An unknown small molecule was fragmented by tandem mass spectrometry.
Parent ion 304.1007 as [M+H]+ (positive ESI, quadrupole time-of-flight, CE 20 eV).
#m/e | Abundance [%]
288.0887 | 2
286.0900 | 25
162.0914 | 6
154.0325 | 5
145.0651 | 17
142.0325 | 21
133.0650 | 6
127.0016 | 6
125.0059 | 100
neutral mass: 303.0929
fragments: 286.0900 C16H16NO2S+, 142.0325 C6H8NOS+, 125.0059 C6H5OS+
formula: C16H17NO3S
smiles: Cc1ccsc1C(=O)NCC(Cc1ccccc1)C(=O)O
